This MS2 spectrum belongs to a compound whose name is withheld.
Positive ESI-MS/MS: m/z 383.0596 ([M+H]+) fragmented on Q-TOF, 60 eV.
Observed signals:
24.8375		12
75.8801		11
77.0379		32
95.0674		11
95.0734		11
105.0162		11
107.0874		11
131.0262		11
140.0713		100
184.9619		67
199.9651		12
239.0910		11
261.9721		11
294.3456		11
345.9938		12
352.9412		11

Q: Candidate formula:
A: C16H19BrN2O4
Q: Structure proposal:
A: CN1CCC(C(=O)NC(CC(=O)O)c2cccc(Br)c2)CC1=O
